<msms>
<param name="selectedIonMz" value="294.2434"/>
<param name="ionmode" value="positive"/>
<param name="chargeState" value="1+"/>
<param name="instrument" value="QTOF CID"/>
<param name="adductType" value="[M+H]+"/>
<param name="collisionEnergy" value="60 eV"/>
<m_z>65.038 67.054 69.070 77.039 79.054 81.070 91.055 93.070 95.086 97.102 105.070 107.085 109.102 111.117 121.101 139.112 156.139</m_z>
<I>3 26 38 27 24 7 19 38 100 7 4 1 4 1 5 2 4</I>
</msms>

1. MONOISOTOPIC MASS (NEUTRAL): 293.2355
2. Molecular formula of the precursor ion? C18H32NO2+
3. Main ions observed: 95.086 C7H11+, 93.070 C7H9+, 69.070 C5H9+
4. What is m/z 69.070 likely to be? C5H9+
5. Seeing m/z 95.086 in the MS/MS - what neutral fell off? C11H21NO2
6. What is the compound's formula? C18H31NO2
7. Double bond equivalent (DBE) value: 4
8. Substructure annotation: amide
9. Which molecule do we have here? 2-(3-methylcyclohexyl)-N-{8-oxaspiro[4.5]decan-1-yl}acetamide
10. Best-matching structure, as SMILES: CC1CCCC(CC(=O)NC2CCCC23CCOCC3)C1
